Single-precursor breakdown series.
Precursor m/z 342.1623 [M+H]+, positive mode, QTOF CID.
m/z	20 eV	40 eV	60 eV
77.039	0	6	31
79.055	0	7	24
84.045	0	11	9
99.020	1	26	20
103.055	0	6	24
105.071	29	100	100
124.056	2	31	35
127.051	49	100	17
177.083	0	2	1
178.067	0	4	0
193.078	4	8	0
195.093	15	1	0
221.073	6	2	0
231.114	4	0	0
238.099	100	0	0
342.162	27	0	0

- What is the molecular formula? C19H20FN3O2
- Putative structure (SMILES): CC(NC(=O)NC1CCN(c2ccccc2F)C1=O)c1ccccc1
